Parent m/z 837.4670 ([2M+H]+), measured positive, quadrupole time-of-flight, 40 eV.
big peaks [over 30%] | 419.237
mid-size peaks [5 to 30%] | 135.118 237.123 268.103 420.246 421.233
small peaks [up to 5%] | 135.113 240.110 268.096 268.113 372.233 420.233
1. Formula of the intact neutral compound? C23H34N2O3S
2. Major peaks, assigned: 237.123 C12H17N2O3+, 135.118 C10H15+
3. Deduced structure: CSCCC(C(=O)NC12CC3CC(CC(C3)C1)C2)N1C(=O)C2CCCCC2C1=O
